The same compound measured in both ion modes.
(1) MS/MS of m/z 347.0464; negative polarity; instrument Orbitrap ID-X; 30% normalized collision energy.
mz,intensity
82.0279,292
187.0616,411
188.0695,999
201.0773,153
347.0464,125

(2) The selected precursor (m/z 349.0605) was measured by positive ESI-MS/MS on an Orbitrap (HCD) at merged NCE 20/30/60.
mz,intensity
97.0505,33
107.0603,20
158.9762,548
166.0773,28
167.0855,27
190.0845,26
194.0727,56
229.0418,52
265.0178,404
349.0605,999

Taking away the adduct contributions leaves 348.0537 from 347.0464 as [M-H]-; 348.0532 from 349.0605 as [M+H]+.
Q: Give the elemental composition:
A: C16H14Cl2N4O
Q: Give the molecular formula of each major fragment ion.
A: from the [M+H]+ precursor, 265.0178 C14H11Cl2O+, 229.0418 C14H10ClO+, 158.9762 C7H5Cl2+, 97.0505 C3H5N4+
Q: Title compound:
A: N-{3-[(2,6-dichlorobenzyl)oxy]benzyl}-4H-1,2,4-triazol-3-amine
Q: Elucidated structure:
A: Clc1cccc(Cl)c1COc1cccc(CNc2ncn[nH]2)c1
